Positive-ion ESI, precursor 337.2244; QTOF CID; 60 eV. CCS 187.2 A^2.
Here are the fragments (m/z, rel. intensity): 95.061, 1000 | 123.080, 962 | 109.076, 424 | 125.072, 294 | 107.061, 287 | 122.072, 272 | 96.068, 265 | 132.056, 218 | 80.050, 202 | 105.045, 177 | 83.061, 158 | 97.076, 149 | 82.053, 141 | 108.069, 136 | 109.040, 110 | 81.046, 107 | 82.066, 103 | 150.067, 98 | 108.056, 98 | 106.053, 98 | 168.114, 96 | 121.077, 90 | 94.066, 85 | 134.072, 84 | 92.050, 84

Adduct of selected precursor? [M+H]+
Possible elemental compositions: C17H28N4O3 (+2.9 ppm), C15H30F2N4S (+3.6 ppm), C15H25FN8 (-4.5 ppm); 18 CHNOPSFCl formulas within 10 ppm
What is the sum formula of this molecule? C17H28N4O3
Identity: N-[2-(cyclohexyloxy)ethyl]-2-(1-methyl-1H-pyrazol-4-yl)morpholine-4-carboxamide
Any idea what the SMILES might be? Cn1cc(C2CN(C(=O)NCCOC3CCCCC3)CCO2)cn1
